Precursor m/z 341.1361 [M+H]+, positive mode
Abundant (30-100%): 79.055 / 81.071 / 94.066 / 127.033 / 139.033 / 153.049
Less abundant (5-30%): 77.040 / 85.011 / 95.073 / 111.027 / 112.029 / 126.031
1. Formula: C16H24N2O2S2
2. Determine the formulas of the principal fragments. 153.049 C7H9N2S+; 139.033 C6H7N2S+; 127.033 C5H7N2S+; 95.073 C6H9N+; 81.071 C6H9+; 79.055 C6H7+
3. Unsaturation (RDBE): 6
4. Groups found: sulfone, thiazole
5. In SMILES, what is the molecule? O=S1(=O)CCC(c2csc(NCC3CCC4(CC3)CC4)n2)C1
6. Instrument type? Bruker timsTOF Pro 2
7. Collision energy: 60 eV
8. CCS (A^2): 186.4
